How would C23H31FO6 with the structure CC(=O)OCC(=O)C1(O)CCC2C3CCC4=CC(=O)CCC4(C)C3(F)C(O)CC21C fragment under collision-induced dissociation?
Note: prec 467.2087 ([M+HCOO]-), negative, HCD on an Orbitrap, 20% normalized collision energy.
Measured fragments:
strong (>30%): 44.9976 59.0131
medium (5-30%): 341.1744 349.1809 421.2019
weak (<5%): 101.0236 361.1808 391.1913
